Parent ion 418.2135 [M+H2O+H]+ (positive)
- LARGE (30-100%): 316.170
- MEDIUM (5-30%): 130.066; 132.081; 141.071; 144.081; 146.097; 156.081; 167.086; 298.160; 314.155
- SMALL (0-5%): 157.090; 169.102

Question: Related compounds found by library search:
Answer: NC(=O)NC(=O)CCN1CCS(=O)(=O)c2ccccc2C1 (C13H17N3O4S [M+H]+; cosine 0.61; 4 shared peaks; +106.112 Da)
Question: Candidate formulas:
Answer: C25H25N3O2 (+2.5 ppm), C13H31FN7O2PS (-6.3 ppm), C22H26F5N (-7.2 ppm); 77 CHNOPSFCl formulas within 10 ppm
Question: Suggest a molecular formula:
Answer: C25H25N3O2
Question: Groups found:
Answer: alcohol; tertiary amine; benzene ring
Question: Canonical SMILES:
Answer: Cc1nnc(C2Cc3ccccc3CN2CC(O)Cc2ccc3ccccc3c2)o1
Question: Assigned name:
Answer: 1-[3-(5-methyl-1,3,4-oxadiazol-2-yl)-1,2,3,4-tetrahydroisoquinolin-2-yl]-3-(naphthalen-2-yl)propan-2-ol
Question: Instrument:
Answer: Bruker timsTOF Pro 2
Question: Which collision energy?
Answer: 40 eV
Question: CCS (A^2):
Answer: 197.9
